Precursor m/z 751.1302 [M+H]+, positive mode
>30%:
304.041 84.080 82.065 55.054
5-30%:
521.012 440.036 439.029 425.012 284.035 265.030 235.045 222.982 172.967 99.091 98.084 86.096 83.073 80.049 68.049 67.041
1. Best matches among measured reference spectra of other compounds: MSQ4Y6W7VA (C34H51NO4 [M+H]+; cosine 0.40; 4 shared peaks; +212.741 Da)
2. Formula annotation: C33H31Cl2F3N6O3S2
3. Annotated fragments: 99.091 C5H11N2+; 86.096 C5H12N+; 84.080 C5H10N+; 83.073 C5H9N+; 82.065 C5H8N+; 80.049 C5H6N+; 68.049 C4H6N+; 55.054 C4H7+
4. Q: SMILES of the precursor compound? O=C(NN1CCCCC1)c1nn(-c2ccc(Cl)cc2Cl)c(-c2ccc(C#Cc3ccc(C(F)(F)F)cc3)s2)c1CNS(=O)(=O)N1CCCC1
5. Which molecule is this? CB1-IN-1
6. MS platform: Orbitrap ID-X
7. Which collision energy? NCE 60%
